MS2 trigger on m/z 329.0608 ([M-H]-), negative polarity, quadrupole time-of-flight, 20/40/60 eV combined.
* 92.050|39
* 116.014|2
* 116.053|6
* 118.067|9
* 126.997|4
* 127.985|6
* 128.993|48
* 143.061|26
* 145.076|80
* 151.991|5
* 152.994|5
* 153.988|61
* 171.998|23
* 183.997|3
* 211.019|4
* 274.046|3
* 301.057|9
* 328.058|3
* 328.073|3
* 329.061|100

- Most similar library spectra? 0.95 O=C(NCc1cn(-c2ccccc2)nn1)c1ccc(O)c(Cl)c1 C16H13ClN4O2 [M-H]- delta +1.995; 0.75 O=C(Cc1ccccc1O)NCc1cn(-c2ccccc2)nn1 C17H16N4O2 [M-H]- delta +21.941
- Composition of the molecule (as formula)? C16H14N2O4S
- Best-matching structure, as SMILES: NS(=O)(=O)c1ccc(CNC(=O)c2cc3ccccc3o2)cc1
